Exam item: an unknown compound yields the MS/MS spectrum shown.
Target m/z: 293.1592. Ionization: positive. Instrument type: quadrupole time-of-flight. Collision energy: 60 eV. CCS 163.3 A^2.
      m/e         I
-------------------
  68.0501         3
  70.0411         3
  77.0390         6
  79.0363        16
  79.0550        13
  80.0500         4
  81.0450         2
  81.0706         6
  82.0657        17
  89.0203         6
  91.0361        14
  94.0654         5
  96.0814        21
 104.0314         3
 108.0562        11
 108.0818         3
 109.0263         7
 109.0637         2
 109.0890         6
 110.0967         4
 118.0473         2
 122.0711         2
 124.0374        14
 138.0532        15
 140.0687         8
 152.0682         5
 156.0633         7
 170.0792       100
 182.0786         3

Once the [M+H]+ adduct is accounted for, M = 293.1592 - 1.0073 = 292.1519 Da.
10 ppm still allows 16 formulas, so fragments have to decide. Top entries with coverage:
C12H19F3N4O +2.8 ppm, 99%
C10H16N10O +3.7 ppm, 87%
C12H22F2N4S -4.8 ppm, 85%
C14H20N4O3 -5.5 ppm, 88%
C15H18F2N4 +6.7 ppm, 84%
In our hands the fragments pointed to C12H19F3N4O: +2.8 ppm, RDBE 4.
Formulas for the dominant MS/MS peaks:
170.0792 C6H11F3NO+, loss of C6H9N3
156.0633 C5H9F3NO+, loss of C7H11N3
140.0687 C5H9F3N+, loss of C7H11N3O
138.0532 C5H7F3N+, loss of C7H13N3O
124.0374 C4H5F3N+, loss of C8H15N3O
96.0814 C6H10N+, loss of C6H10F3N3O
91.0361 C4H5F2+, loss of C8H15FN4O
82.0657 C5H8N+, loss of C7H12F3N3O
79.0363 C3H5F2+, loss of C9H15FN4O
The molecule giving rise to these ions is CC(O)(CN1CCCC(Cn2cncn2)C1)C(F)(F)F (C12H19F3N4O).
